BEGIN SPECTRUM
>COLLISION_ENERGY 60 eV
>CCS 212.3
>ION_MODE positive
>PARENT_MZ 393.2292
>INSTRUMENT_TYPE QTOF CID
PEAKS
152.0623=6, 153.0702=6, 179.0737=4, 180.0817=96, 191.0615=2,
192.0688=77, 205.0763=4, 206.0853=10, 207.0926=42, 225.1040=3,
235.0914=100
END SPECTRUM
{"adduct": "[M+H]+", "neutral_mass": "392.2212", "formula": "C23H28N4O2", "fragments": "207.0926 C14H11N2+, 206.0853 C14H10N2+, 205.0763 C14H9N2+, 192.0688 C13H8N2+", "smiles": "c1nc2cc(C(=O)N3CCN(CC(C)(C)O)CC3)ccc2n1-c1cccc(C)c1", "name": "2-methyl-1-{4-[1-(3-methylphenyl)-1H-1,3-benzodiazole-5-carbonyl]piperazin-1-yl}propan-2-ol"}
